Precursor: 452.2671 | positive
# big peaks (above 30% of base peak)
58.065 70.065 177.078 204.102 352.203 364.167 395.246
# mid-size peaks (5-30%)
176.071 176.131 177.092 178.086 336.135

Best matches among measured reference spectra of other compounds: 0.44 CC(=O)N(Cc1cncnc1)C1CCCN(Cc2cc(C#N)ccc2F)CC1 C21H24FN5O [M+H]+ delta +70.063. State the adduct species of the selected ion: [M+H]+. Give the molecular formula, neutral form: C25H33N5O3. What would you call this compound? (rac)-BAY1238097. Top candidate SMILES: CNC(=O)N1N=C(c2ccc(N3CCN(C)CC3)cc2)c2cc(OC)c(OC)cc2CC1C. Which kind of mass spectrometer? Orbitrap ID-X. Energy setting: NCE 45%.
